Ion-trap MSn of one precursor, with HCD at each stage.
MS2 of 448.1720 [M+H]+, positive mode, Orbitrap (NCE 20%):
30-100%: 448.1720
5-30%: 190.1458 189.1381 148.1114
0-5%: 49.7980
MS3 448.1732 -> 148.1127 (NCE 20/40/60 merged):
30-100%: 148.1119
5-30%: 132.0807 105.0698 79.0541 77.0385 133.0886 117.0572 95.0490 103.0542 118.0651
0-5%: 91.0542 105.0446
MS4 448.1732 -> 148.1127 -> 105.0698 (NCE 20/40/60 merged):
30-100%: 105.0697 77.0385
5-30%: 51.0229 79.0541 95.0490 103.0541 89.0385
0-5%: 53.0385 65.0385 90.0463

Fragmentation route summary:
C22H30N3O3S2+ -(C12H16N2O3S2)-> C10H14N+ -(C2H5N)-> C8H9+
- What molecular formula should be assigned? C22H29N3O3S2
- Can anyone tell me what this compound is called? 1-(2-{[4-(2,5-DIMETHYLPHENYL)PIPERAZIN-1-YL]SULFONYL}-4H,5H,6H,7H-THIENO[3,2-C]PYRIDIN-5-YL)PROPAN-1-ONE
- What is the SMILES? CCC(=O)N1CCc2sc(S(=O)(=O)N3CCN(c4cc(C)ccc4C)CC3)cc2C1
